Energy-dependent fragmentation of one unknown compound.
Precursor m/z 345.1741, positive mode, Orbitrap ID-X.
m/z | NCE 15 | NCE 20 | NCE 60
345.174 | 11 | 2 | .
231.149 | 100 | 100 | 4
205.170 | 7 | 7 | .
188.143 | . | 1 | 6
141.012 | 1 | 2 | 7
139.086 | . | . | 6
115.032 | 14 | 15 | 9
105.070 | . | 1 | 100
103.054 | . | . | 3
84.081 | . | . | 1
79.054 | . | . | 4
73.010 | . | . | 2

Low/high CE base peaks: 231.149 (C14H19N2O+) / 105.070 (C8H9+).
- Adduct: [M+H]+
- Annotated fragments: 231.149 C14H19N2O+; 115.032 C4H7N2S+; 105.070 C8H9+
- Give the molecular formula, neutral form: C18H24N4OS
- Suggested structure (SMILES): Cc1cnc(NC(=O)NC2CCN(CCc3ccccc3)CC2)s1
